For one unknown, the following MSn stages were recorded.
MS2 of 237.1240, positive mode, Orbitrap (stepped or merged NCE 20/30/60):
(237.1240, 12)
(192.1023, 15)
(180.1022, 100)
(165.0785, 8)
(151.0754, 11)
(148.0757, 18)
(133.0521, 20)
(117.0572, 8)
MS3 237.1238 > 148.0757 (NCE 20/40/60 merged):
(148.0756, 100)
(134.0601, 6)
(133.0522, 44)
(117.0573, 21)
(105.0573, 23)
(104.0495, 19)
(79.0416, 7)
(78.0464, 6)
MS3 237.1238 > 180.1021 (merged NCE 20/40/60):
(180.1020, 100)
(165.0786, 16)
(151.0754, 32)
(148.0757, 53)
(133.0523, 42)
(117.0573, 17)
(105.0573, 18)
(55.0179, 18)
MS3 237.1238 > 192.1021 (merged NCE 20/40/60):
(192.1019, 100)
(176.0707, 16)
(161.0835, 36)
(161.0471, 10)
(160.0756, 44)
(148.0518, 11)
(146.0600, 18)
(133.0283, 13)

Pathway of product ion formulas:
C12H17N2O3+ -(C3H7NO2)-> C9H10NO+
C12H17N2O3+ -(C2H3NO)-> C10H14NO2+
C12H17N2O3+ -(CH3NO)-> C11H14NO2+
1. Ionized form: [M+H-H2O]+
2. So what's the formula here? C12H18N2O4
3. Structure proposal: C(NC(=O)CN)C(O)c1cc(OC)ccc1OC
4. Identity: midodrine
